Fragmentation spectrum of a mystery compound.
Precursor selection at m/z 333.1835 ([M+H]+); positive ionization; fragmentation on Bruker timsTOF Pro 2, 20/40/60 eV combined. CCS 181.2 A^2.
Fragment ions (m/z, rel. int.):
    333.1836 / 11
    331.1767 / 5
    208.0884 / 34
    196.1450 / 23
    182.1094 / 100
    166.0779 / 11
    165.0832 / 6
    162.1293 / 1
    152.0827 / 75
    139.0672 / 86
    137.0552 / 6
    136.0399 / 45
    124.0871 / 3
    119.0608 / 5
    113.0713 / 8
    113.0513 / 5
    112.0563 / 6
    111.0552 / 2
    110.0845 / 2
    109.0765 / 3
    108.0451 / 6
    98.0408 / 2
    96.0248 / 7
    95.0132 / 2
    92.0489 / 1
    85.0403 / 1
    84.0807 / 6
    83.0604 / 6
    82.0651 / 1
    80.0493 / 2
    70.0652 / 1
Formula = C16H21FN6O
Smiles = n1(C)nc(C)c(NC(=O)N2CCN(c3ncccc3F)CC2)c1C
Name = 4-(3-fluoropyridin-2-yl)-N-(1,3,5-trimethyl-1H-pyrazol-4-yl)piperazine-1-carboxamide
